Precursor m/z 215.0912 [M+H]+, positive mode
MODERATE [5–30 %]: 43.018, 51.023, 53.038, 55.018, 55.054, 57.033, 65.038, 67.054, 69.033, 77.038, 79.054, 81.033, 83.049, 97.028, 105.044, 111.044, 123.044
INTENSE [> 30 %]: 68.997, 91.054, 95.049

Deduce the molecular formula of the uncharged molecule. C10H14O5. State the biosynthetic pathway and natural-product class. Polyketides > Cyclic polyketides > 2-pyrone derivatives. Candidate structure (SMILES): CCC(O)c1oc(=O)cc(OC)c1CO. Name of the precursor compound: (-)-annularin C. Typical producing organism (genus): Annulusmagnus. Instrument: Orbitrap ID-X. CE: 60% (normalized).
